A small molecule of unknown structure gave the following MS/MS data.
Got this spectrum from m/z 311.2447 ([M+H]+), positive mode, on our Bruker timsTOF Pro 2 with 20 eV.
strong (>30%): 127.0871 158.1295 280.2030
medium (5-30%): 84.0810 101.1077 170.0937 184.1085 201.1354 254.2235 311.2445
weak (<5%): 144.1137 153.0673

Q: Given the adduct [M+H]+, what is the neutral mass? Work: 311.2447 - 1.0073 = 310.2374 Da.
7 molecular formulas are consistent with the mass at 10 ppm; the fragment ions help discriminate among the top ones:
C9H30N10S -0.4 ppm, 53%
C16H30N4O2 +1.8 ppm, 96%
C9H27FN10O +6.7 ppm, 31%
C14H29F3N4 +9.6 ppm, 14%
C11H28F2N8 -9.9 ppm, 14%
Checked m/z 158.1295 again - fits C7H16N3O+ under C16H30N4O2, nothing fits under C9H30N10S.
Preferred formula C16H30N4O2 -- +1.8 ppm, RDBE 4, strongest fragment support.
Product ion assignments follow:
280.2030 C15H26N3O2+, loss of methylamine (CH5N)
254.2235 C14H28N3O+, loss of C2H3NO
170.0937 C7H12N3O2+, loss of C9H19N
158.1295 C7H16N3O+, loss of C9H15NO
127.0871 C6H11N2O+, loss of C10H20N2O
101.1077 C5H13N2+, loss of C11H18N2O2
84.0810 C5H10N+, loss of C11H21N3O2; tetrahydropyridinium (piperidine type)
Substructure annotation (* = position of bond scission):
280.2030 *C(=O)NC1CCN(C(=O)NC2CCCCCCC2)CC1
254.2235 *NC1CCN(C(=O)NC2CCCCCCC2)CC1
158.1295 *N1CCC(NC(=O)NC)CC1
101.1077 *NC1CCN(*)CC1
With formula C16H30N4O2, the structure that explains the spectrum is N1(C(=O)NC2CCCCCCC2)CCC(NC(=O)NC)CC1.
